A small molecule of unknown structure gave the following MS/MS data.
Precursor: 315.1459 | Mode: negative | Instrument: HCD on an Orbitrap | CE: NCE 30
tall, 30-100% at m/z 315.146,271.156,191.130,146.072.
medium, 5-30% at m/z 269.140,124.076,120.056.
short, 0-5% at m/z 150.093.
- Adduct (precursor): [M-H]-
- Molecular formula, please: C16H20N4O3
- Canonical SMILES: Cc1nn(C)c2ncc(C(=O)N3CCCC(CC(=O)O)C3)cc12
